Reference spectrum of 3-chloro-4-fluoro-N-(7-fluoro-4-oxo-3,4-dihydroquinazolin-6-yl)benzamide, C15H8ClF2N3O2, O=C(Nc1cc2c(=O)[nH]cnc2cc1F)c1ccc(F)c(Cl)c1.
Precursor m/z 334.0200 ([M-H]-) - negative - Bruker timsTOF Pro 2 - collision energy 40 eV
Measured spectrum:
157.028[29], 177.035[28], 223.031[48], 230.036[33], 243.013[24], 258.031[32] <C15H4N3O2->, 271.009[152], 278.038[1000] <C15H5FN3O2->, 287.998[28], 314.015[499] <C15H6ClFN3O2->
CCS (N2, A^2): 170.1
